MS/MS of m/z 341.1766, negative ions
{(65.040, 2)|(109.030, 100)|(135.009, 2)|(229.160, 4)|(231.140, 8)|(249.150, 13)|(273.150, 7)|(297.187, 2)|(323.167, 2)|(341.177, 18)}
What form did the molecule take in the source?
[M-H]-
Formula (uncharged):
C21H26O4
Class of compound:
Organic oxygen compounds / Organooxygen compounds
Predicted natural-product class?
Polyketides; Aromatic polyketides; Catechols with side chains
Any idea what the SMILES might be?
O=C(CCCCCCCCc1ccc(O)cc1)c1c(O)cccc1O
Proposed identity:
Malabaricone B
Reported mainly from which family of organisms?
Myristicaceae
Which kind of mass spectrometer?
Orbitrap ID-X
Collision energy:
NCE 45
